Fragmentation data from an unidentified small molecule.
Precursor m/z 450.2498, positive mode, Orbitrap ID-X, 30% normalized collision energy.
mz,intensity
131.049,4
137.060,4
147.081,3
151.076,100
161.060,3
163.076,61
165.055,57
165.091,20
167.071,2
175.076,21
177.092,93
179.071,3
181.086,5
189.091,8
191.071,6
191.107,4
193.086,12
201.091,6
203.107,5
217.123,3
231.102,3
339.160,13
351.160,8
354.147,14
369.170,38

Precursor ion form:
[M+NH4]+
What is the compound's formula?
C24H32O7
Compound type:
Dibenzylbutane lignans
Write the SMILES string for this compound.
COCC(Cc1ccc(OC)c(OC)c1)C(COC)Cc1cc(OC)c2c(c1)OCO2
Exam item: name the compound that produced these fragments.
Niranthin
Known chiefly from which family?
Phyllanthaceae
